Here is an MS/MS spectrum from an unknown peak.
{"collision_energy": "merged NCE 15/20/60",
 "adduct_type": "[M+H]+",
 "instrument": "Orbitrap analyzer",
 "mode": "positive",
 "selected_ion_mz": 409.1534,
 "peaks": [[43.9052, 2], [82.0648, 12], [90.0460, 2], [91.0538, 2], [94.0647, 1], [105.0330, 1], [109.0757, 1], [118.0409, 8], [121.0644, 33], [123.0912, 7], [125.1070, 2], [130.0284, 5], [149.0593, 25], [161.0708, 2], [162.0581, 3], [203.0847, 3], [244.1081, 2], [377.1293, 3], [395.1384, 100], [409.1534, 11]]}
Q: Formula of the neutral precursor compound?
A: C18H24N4O5S
Q: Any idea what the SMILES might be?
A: COC(=O)c1ccc(Cn2nc(C3CCN(S(C)(=O)=O)CC3)n(C)c2=O)cc1
